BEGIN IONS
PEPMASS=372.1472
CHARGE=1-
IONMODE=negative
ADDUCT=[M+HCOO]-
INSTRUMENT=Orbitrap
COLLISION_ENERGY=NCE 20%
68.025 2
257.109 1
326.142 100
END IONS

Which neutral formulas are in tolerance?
C17H18FN5O (-1.7 ppm), C11H26ClN5O2S (-1.8 ppm), C12H18F5N5 (+2.3 ppm), C14H24F3NO2S (+3.1 ppm), C16H25NO4S (-4.4 ppm); 18 CHNOPSFCl formulas within 5 ppm
Assigned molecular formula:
C17H18FN5O
Formula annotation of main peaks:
326.142 C17H17FN5O-
What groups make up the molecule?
amide, benzene ring, indole, piperidine, aryl fluoride
Propose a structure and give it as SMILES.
O=C(c1cc2cc(F)ccc2[nH]1)N1CCCC(Cn2ccnn2)C1
